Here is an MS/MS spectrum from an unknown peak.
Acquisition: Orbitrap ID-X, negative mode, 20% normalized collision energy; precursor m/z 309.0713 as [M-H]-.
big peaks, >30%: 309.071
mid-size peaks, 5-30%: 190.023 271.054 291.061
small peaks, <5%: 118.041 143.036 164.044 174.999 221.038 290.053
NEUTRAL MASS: 310.0790
FORMULA: C12H9F3N6O
RDBE: 10
GROUPS: amide, pyridine, pyrazole, trifluoromethyl
SMILES: N(C(=O)c1ccc2nncn2c1)c1cn(C)nc1C(F)(F)F
